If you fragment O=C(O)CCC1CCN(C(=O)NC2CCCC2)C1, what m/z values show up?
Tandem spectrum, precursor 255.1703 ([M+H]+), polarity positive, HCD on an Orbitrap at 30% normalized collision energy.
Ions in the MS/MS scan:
m/z (Th)  intensity [%]  annotation
81.0695  3  C6H9+
82.0647  31  C5H8N+
85.0644  3  C5H9O+
109.0644  3  C7H9O+
124.0753  5  C7H10NO+
126.0909  92  C7H12NO+
127.0750  3  C7H11O2+
144.1016  100  C7H14NO2+
152.0704  4  C8H10NO2+
170.0810  4  C8H12NO3+
255.1705  7  C13H23N2O3+
